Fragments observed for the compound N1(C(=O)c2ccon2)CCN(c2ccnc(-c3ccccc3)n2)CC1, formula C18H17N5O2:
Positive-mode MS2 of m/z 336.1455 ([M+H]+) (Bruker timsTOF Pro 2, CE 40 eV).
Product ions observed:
198.103 / 100
185.095 / 91
241.145 / 78
156.069 / 34
212.119 / 32
171.091 / 27
184.088 / 22
239.130 / 22
